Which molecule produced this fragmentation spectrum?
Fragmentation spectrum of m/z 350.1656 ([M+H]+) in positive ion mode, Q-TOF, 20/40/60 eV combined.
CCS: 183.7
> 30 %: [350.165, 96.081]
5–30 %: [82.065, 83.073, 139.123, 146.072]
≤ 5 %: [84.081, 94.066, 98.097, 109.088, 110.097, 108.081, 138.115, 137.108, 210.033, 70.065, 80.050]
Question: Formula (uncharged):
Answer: C16H23N5O2S
Question: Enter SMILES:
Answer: Cc1nn(C)c2ncc(S(=O)(=O)N3CCCN4CCCC4C3)cc12
Question: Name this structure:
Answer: 1,3-dimethyl-5-{octahydro-1H-pyrrolo[1,2-a][1,4]diazepine-2-sulfonyl}-1H-pyrazolo[3,4-b]pyridine
